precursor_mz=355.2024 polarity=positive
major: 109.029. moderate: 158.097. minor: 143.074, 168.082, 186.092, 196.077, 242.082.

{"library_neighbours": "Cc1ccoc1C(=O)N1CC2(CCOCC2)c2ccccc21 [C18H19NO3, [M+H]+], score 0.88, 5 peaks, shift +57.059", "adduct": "[M+H]+", "formula": "C21H26N2O3", "precursor_ion": "C21H27N2O3+", "fragments": "168.082 C12H10N+, 158.097 C11H12N+, 109.029 C6H5O2+", "groups": "amide; benzene ring; piperidine; furan", "smiles": "Cc1ccc(C(=O)N2CC(C)CC(C)C2)cc1NC(=O)c1ccoc1C", "instrument": "Bruker timsTOF Pro 2", "collision_energy": "60 eV", "ccs": "189.4"}
